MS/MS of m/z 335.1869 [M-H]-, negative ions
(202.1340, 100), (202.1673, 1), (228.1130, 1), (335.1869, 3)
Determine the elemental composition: C20H24N4O. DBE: 11. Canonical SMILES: CCC(C)C(NC(=O)NCc1ccccc1)c1nc2ccccc2[nH]1. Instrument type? Orbitrap ID-X. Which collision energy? NCE 20%.
